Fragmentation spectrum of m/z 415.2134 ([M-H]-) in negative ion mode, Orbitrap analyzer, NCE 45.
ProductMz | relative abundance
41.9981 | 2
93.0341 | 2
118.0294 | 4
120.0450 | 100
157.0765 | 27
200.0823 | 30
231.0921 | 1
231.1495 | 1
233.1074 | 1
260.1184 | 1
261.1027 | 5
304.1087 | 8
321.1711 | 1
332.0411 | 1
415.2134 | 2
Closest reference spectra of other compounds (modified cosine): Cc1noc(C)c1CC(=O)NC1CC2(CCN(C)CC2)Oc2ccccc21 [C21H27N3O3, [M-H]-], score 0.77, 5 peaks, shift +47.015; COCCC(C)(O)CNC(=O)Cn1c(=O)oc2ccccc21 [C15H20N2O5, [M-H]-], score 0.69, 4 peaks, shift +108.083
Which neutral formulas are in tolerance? C25H28N4O2 (-1.3 ppm), C24H32O6 (+1.9 ppm), C16H35F2N4O2PS (+4.9 ppm); 49 CHNOPSFCl formulas within 5 ppm
Neutral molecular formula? C25H28N4O2
Neutral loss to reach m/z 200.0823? C14H17NO
What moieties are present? amide, tertiary amine, benzene ring, piperidine, imidazole
Structure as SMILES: Cc1[nH]c(-c2ccccc2)nc1C(=O)NC1CC2(CCN(C)CC2)Oc2ccccc21
